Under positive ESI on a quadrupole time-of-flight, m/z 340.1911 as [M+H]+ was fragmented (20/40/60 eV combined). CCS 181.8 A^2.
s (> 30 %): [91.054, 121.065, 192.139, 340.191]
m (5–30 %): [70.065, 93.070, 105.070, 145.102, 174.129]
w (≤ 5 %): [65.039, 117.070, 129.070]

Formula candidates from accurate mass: C21H25NO3 (+1.1 ppm), C15H31Cl2N3O (-1.8 ppm), C14H30FN3OS2 (+7.0 ppm); 33 CHNOPSFCl formulas within 10 ppm
Give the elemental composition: C21H25NO3
Key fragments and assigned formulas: 192.139 C12H18NO+, 174.129 C12H16N+, 145.102 C11H13+, 121.065 C8H9O+, 105.070 C8H9+, 93.070 C7H9+, 91.054 C7H7+, 70.065 C4H8N+
Annotation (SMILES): COc1ccccc1CC(=O)N1CCC(c2ccccc2)C(CO)C1
